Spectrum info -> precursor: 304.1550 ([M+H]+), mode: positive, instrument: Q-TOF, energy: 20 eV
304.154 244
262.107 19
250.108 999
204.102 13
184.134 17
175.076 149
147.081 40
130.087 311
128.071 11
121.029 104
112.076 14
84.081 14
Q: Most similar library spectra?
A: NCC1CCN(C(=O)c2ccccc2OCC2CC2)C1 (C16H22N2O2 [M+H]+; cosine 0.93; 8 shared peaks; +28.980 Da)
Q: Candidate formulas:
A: C17H21NO4 (+2.2 ppm), C18H17N5 (-2.2 ppm), C12H19F2N5O2 (-9.8 ppm); 23 CHNOPSFCl formulas within 10 ppm
Q: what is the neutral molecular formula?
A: C17H21NO4
Q: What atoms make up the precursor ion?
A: C17H22NO4+
Q: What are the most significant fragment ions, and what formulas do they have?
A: 250.108 C13H16NO4+, 175.076 C11H11O2+, 147.081 C10H11O+, 130.087 C6H12NO2+, 121.029 C7H5O2+
Q: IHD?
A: 8
Q: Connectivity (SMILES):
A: CC1(C(=O)O)CCN(C(=O)c2ccccc2OCC2CC2)C1
